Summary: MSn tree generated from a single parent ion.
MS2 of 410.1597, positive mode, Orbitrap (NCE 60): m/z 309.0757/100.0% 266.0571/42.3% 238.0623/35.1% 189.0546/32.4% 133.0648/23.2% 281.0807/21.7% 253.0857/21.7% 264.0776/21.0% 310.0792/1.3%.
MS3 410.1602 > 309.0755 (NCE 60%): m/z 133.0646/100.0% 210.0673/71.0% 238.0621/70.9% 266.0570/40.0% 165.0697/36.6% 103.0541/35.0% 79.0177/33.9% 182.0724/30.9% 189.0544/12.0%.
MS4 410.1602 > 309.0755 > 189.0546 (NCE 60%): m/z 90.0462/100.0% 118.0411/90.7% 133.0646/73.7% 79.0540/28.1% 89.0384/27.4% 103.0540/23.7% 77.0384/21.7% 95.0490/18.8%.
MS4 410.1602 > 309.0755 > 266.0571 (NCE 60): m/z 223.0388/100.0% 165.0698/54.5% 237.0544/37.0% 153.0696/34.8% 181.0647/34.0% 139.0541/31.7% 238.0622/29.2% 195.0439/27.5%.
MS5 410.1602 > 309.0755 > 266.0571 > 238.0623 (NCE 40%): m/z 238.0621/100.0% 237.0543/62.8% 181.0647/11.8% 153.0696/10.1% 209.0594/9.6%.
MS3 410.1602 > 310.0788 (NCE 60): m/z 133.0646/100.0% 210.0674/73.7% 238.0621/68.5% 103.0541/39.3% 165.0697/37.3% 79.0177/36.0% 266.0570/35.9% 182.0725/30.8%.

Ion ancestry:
C23H24NO6+ -(C5H11NO)-> C18H13O5+ -(C7H4O2)-> C11H9O3+
C23H24NO6+ -(C5H11NO)-> C18H13O5+ -(C2H3O)-> C16H10O4+ -(CO)-> C15H10O3+
adduct	[M+H]+
formula	C23H23NO6
class	Benzopyrans / 1-benzopyrans
smiles	COc1ccc2c(=O)c(Oc3ccc(C(=O)NCC4CCCO4)cc3)c(C)oc2c1
